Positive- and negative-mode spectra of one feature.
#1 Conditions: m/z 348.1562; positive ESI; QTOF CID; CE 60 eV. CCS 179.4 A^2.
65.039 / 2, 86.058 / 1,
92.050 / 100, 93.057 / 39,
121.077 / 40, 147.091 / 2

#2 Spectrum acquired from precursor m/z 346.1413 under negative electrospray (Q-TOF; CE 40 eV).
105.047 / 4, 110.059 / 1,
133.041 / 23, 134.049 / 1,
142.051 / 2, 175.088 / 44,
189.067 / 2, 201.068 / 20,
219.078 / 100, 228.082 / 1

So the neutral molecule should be 347.1489 from 348.1562 as [M+H]+, 347.1486 from 346.1413 as [M-H]-.
Formula	C17H21N3O5
Fragments	from the [M-H]- precursor, 219.078 C11H11N2O3-; 201.068 C11H9N2O2-; 175.088 C10H11N2O-; 133.041 C7H5N2O-; 105.047 C6H5N2-
Smiles	O=C(O)CC1CN(C(=O)C2CC(=O)N(Cc3ccccn3)C2)CCO1
Name	2-(4-{5-oxo-1-[(pyridin-2-yl)methyl]pyrrolidine-3-carbonyl}morpholin-2-yl)acetic acid
